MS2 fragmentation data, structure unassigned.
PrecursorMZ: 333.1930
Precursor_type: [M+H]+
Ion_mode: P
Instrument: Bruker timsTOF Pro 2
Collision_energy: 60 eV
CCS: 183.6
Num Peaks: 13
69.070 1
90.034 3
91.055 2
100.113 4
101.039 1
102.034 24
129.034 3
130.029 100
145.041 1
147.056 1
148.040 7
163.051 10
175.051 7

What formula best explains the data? C17H24N4O3. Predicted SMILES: CC(C)C(CNC(=O)Cn1[nH]c(=O)c2ccccc2c1=O)N(C)C.
